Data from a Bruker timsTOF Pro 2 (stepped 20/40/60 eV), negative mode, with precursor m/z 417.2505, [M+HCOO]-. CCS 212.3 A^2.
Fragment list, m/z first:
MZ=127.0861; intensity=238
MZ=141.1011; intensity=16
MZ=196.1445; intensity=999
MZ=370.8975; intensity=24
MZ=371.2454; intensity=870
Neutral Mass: 372.2525
Precursor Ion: C22H33N4O4-
Fragments: 371.2454 C21H31N4O2-; 196.1445 C10H18N3O-; 127.0861 C6H11N2O-
Neutral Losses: CH2O2 (formic acid from the adduct) to 371.2454
Formula: C21H32N4O2
Rdbe: 8
Groups: amide; tertiary amine; urea; benzene ring; piperazine; pyrrolidine
Smiles: Cc1cccc(C)c1CCNC(=O)N1CCN(C(=O)C2CCCN2C)CC1
